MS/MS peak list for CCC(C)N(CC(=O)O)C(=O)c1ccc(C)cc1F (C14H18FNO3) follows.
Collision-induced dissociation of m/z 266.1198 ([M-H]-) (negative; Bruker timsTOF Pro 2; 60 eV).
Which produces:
above 30% of base peak	89.040 [C7H5-]
5-30%	109.044,144.046
below 5%	106.044,116.054,157.049,158.062
